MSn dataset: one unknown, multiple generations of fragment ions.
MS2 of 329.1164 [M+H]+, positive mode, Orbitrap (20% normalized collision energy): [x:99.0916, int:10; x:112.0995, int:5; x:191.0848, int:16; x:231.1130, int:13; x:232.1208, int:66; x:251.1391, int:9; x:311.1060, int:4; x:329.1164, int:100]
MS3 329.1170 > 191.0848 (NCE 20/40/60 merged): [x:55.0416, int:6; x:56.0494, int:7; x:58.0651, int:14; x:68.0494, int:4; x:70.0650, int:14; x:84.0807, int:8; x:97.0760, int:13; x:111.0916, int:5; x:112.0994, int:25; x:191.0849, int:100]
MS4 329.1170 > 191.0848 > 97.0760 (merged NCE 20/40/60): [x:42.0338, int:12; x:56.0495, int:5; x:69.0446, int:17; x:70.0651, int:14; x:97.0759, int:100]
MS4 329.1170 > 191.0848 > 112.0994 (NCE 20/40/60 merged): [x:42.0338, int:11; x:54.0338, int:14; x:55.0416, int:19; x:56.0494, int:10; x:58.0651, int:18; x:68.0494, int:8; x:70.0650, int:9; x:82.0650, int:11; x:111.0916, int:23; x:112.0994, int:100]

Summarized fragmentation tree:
C14H21N2O5S+ -(C7H6O3)-> C7H15N2O2S+ -(C2H6O2S)-> C5H9N2+
C14H21N2O5S+ -(C7H6O3)-> C7H15N2O2S+ -(CH3O2S)-> C6H12N2+
1. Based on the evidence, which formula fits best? C14H20N2O5S
2. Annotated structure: CS(=O)(=O)N1CCN(CCOc2cccc(C(=O)O)c2)CC1
